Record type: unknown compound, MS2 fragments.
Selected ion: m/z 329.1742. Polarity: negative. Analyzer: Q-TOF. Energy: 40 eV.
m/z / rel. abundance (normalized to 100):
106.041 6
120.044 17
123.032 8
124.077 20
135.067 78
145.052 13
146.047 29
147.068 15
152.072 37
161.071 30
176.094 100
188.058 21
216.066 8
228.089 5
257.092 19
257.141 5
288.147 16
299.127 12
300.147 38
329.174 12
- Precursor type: [M-H]-
- Parent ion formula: C16H21N6O2-
- Peak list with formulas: 300.147 C15H18N5O2-, 288.147 C14H18N5O2-, 257.092 C12H11N5O2-, 188.058 C8H6N5O-, 176.094 C8H10N5-, 152.072 C8H10NO2-, 124.077 C7H10NO-, 120.044 C7H6NO-
- Identify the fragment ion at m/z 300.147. C15H18N5O2-
- The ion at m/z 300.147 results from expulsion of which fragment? CH3N
- what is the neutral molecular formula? C16H22N6O2
- Best-matching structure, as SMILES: CCC1CC(C(=O)Nc2cn(C)nc2-c2cnn(C)c2)CC(=O)N1
- Compound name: rac-(2R,4S)-N-{1,1'-dimethyl-1H,1'H-[3,4'-bipyrazol]-4-yl}-2-ethyl-6-oxopiperidine-4-carboxamide
